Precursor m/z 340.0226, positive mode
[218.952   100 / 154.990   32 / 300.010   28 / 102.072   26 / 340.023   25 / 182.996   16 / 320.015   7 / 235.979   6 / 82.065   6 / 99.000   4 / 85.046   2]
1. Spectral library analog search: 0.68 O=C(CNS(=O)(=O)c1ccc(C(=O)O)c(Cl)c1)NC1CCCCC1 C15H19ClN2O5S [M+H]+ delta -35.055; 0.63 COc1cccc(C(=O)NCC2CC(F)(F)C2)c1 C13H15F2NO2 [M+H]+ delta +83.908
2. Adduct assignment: [M+H]+
3. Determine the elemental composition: C12H12ClF2NO4S
4. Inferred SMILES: C1CCC(NS(=O)(=O)c2ccc(C(=O)O)cc2Cl)C1(F)F
5. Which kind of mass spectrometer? Bruker timsTOF Pro 2
6. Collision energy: 20 eV
7. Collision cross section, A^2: 167.0
